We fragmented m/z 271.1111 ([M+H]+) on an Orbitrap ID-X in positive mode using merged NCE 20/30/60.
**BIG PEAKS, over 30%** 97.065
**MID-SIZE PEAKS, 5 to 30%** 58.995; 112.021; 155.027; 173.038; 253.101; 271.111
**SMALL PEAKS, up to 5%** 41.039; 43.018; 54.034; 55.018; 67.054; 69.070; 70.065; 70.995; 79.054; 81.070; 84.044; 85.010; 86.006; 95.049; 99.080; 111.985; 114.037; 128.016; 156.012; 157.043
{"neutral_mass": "270.1038", "fragments": "155.027 C6H7N2OS+; 112.021 C5H6NS+; 97.065 C6H9O+", "formula": "C12H18N2O3S", "groups": "amide, alcohol, thiazole", "smiles": "CC(O)c1ncc(C(=O)NC2(C)CCOCC2)s1"}
